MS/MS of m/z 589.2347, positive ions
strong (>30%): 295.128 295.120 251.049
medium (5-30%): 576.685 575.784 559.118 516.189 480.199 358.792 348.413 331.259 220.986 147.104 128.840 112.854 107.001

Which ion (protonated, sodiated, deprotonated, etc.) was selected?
[2M+H]+
Neutral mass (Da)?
294.1150
What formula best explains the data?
C13H18N4O2S
What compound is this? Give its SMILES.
CC1CCc2c(sc(=O)n2Cc2nc(N(C)C)no2)C1
Which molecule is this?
3-{[3-(dimethylamino)-1,2,4-oxadiazol-5-yl]methyl}-6-methyl-2,3,4,5,6,7-hexahydro-1,3-benzothiazol-2-one
Which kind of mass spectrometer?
Bruker timsTOF Pro 2
CE:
stepped 20/40/60 eV
Collision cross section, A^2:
226.0
